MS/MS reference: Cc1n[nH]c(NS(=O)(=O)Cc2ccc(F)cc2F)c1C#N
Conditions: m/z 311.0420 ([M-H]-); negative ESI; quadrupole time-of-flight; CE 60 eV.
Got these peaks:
mz,intensity,formula
65.015,27,
91.030,13,C5H3N2-
91.033,2,
120.045,100,
127.036,13,C7H5F2-
211.043,6,
Ion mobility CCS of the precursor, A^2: 159.7
